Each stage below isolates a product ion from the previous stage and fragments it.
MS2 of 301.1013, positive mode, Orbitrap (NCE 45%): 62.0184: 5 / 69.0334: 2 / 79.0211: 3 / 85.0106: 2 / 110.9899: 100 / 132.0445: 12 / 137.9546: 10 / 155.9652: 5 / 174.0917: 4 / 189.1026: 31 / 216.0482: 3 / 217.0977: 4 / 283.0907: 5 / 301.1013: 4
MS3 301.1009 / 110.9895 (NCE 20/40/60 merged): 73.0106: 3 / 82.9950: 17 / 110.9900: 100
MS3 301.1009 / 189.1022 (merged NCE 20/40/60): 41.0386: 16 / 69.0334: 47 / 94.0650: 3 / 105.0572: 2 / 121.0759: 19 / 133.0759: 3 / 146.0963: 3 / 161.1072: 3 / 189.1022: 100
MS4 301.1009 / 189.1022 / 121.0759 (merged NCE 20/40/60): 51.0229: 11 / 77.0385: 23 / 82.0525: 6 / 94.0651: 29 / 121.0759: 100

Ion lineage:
C16H17N2O2S+, minus C11H14N2O gives C5H3OS+
C16H17N2O2S+, minus C5H4OS gives C11H13N2O+, minus C4H4O gives C7H9N2+
Ion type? [M+H]+. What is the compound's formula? C16H16N2O2S. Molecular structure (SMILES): Cc1cc(NC(=O)c2ccsc2)ccc1N1CCCC1=O.
